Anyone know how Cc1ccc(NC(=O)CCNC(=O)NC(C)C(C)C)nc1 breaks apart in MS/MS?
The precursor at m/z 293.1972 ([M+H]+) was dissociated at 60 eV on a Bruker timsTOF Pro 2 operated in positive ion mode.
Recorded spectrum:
65.039|82; 92.050|1000 = C6H6N+; 109.077|919 = C6H9N2+; 121.077|101 = C7H9N2+; 135.055|22 = C7H7N2O+; 145.077|69 = C9H9N2+
